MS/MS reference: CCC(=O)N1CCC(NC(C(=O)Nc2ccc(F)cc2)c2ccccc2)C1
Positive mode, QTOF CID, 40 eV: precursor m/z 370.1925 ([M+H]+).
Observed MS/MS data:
major (> 30 %) | 150.036 [C8H5FNO+],175.124,200.088 [C13H11FN+]
moderate (5–30 %) | 91.055 [C7H7+],122.041 [C7H5FN+],126.092 [C7H12NO+],158.098,231.150
minor (≤ 5 %) | 87.092 [C4H11N2+],132.082,143.119 [C7H15N2O+],228.083 [C14H11FNO+]
Collision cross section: 192.8
